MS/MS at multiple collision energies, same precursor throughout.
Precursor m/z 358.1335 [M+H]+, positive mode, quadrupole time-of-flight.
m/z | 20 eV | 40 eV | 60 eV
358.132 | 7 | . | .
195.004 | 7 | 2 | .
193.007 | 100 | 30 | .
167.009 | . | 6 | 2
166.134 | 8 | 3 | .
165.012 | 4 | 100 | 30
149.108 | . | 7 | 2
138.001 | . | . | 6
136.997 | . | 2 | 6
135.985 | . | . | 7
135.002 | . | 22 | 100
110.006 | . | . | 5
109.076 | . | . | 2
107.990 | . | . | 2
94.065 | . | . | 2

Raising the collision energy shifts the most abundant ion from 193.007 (C8H5N2O2S+) to 135.002 (C6H3N2S+).
{"fragments": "193.007 C8H5N2O2S+, 165.012 C7H5N2OS+, 135.002 C6H3N2S+", "formula": "C17H19N5O2S", "smiles": "Cc1n[nH]c(C)c1C1CCCN1C(=O)Cn1cnc2sccc2c1=O"}
